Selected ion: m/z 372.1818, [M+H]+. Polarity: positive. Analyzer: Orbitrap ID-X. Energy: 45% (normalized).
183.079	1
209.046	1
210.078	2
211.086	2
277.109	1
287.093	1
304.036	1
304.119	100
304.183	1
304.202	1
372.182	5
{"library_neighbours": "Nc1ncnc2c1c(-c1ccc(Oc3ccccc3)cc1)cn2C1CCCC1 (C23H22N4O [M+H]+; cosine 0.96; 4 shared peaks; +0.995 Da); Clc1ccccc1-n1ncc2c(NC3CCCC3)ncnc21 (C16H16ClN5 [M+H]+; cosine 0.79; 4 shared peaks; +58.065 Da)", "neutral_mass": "371.1746", "candidate_formulas": "C22H21N5O (-0.2 ppm), C16H28F3NO3S (+0.9 ppm), C14H31ClN3O4P (+1.2 ppm), C16H26ClF4N3 (-1.7 ppm); 27 CHNOPSFCl formulas within 5 ppm", "formula": "C22H21N5O", "groups": "benzene ring, pyrazole, pyrimidine", "smiles": "Nc1ncnc2c1c(-c1ccc(Oc3ccccc3)cc1)nn2C1CCCC1"}
